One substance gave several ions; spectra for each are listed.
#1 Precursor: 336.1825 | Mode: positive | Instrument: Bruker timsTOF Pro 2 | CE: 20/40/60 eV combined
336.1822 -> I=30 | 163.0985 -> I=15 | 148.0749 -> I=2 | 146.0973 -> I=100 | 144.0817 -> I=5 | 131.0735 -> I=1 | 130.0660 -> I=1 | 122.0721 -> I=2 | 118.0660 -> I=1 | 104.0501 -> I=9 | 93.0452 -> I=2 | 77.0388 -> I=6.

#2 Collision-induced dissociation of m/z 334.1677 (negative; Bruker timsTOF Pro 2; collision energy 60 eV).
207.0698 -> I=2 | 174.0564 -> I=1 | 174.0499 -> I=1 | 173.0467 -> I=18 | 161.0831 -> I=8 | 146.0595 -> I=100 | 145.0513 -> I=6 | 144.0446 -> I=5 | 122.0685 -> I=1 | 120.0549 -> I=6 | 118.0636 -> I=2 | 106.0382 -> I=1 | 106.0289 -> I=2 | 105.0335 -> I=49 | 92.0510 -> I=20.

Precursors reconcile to 335.1752 from 336.1825 as [M+H]+; 335.1750 from 334.1677 as [M-H]-.
{"formula": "C19H21N5O", "fragments": "from the [M-H]- precursor, 146.0595 C9H8NO-; 145.0513 C7H5N4-; 144.0446 C9H6NO-; 92.0510 C6H6N-", "smiles": "Cc1nn(C)c2ncc(NC(=O)C3CCCN3c3ccccc3)cc12"}
